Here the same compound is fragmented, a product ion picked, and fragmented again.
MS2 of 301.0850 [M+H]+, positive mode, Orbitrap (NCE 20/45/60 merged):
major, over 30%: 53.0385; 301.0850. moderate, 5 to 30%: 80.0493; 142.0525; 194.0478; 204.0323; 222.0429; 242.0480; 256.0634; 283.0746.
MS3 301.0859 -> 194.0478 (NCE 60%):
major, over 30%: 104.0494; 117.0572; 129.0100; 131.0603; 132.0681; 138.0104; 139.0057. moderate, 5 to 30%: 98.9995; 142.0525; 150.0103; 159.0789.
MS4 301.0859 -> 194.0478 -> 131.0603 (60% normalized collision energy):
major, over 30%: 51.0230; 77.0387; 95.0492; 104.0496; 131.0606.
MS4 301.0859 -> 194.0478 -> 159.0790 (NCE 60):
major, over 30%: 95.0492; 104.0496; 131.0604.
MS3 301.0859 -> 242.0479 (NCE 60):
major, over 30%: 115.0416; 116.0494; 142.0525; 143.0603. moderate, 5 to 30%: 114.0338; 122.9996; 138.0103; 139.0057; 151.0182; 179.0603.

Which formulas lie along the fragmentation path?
C15H14ClN4O+ -(C6H5NO)-> C9H9ClN3+ -(Cl)-> C9H9N3+
C15H14ClN4O+ -(C2H5NO)-> C13H9ClN3+
Q: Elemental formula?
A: C15H13ClN4O
Q: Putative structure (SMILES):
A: N#CC1(CC(=O)Nc2ccn(-c3ccccc3Cl)n2)CC1
